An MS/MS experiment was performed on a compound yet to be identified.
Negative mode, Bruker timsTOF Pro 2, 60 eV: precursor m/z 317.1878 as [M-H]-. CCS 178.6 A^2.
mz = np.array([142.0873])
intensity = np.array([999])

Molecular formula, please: C18H26N2O3
Structure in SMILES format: CC1CC(C(=O)O)CN(C(=O)NCC(C)(C)c2ccccc2)C1
